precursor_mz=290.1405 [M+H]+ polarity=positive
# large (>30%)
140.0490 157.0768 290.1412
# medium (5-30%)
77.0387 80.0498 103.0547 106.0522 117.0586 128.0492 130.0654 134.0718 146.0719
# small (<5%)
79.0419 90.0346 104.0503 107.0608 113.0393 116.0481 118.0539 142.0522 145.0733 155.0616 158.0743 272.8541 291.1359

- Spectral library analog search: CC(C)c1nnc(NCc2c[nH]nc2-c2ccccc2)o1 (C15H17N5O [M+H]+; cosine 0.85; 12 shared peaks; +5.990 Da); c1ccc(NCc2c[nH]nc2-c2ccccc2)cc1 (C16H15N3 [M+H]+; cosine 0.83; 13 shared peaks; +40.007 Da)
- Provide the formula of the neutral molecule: C17H15N5
- MS2 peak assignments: 157.0768 C10H9N2+, 146.0719 C8H8N3+, 140.0490 C10H6N+, 134.0718 C7H8N3+, 77.0387 C6H5+
- SMILES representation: N(Cc1c[nH]nc1-c1ccccc1)c1ccc2[nH]ncc2c1
- MS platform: Bruker timsTOF Pro 2
- Collision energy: 20/40/60 eV combined
- CCS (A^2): 240.4
